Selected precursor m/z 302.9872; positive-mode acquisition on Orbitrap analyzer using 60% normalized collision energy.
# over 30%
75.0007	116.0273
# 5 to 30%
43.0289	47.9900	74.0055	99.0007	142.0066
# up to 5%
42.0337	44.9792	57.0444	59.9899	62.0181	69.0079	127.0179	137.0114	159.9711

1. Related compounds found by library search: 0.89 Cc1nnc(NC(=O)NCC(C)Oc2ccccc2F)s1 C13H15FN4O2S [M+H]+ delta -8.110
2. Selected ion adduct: [M+H]+
3. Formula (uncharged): C10H8Cl2N4OS
4. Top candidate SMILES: Cc1nnc(NC(=O)Nc2ccc(Cl)c(Cl)c2)s1
